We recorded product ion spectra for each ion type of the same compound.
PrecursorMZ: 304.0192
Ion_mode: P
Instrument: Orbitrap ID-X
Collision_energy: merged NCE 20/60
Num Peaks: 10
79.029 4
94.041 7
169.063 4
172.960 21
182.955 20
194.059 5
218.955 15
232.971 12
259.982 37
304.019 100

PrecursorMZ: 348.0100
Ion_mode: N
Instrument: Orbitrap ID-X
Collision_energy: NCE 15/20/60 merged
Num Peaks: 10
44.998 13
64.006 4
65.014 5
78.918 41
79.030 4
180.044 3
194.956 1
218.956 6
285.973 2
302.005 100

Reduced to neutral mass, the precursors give 303.0119 from 304.0192 as [M+H]+, 303.0118 from 348.0100 as [M+HCOO]-.
{"formula": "C12H10BrN5", "fragments": "from the [M+HCOO]- precursor, 302.005 C12H9BrN5-, 78.918 Br-", "smiles": "CNc1ncnc2c1cnn2-c1cccc(Br)c1"}
